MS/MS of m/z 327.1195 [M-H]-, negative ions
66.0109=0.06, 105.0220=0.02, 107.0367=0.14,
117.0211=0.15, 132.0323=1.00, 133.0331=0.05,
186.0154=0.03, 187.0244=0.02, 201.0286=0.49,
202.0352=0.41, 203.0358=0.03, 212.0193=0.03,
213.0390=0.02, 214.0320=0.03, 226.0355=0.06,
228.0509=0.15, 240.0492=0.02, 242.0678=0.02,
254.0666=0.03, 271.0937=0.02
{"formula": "C13H15F3N6O", "fragments": "228.0509 C8H5F3N5-, 202.0352 C6H3F3N5-, 117.0211 C5HN4-", "smiles": "CCC(=O)N1CCC(Nc2nc(C(F)(F)F)nc3[nH]cnc23)C1", "name": "1-(3-{[2-(trifluoromethyl)-9H-purin-6-yl]amino}pyrrolidin-1-yl)propan-1-one", "instrument": "Bruker timsTOF Pro 2", "collision_energy": "60 eV", "ccs": "174.5"}
